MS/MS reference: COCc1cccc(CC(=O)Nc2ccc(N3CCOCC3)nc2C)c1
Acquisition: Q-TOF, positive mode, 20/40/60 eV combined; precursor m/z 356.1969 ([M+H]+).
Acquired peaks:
356.1992 100 C20H26N3O3+
324.1720 21 C19H22N3O2+
148.0878 9 C8H10N3+
176.0838 9 C9H10N3O+
268.1455 8 C16H18N3O+
296.1622 6
105.0710 5 C8H9+
150.1033 5 C8H12N3+
280.1457 4 C17H18N3O+
312.1719 4 C18H22N3O2+
149.0954 4
220.1092 4 C11H14N3O2+
